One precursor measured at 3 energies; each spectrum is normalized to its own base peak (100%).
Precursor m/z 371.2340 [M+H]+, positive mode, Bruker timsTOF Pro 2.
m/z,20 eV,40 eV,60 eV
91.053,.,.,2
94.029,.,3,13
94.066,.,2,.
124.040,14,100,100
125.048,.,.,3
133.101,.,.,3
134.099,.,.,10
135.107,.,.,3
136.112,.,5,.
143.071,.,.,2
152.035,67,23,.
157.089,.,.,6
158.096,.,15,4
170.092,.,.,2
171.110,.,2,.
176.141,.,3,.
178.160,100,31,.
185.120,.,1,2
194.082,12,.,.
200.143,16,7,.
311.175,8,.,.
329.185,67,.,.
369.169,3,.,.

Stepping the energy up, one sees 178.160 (C12H20N+) lose its lead to 124.040 (C6H6NO2+).
1. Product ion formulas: 329.185 C19H25N2O3+; 200.143 C14H18N+; 194.082 C10H12NO3+; 178.160 C12H20N+; 158.096 C11H12N+; 152.035 C7H6NO3+; 124.040 C6H6NO2+; 94.029 C5H4NO+
2. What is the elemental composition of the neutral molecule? C22H30N2O3
3. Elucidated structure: CC(C)Oc1ncccc1OCC(=O)Nc1c(C(C)C)cccc1C(C)C
